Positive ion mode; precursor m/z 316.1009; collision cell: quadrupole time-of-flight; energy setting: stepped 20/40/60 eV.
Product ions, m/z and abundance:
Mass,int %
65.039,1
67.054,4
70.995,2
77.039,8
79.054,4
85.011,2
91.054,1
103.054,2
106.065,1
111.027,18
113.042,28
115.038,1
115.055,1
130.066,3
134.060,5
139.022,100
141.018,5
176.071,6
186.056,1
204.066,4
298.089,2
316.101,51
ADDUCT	[M+H]+
FORMULA	C17H17NO3S
SMILES	c1(C2CC2C(=O)O)ccc(NC(=O)c2cc(C)sc2C)cc1
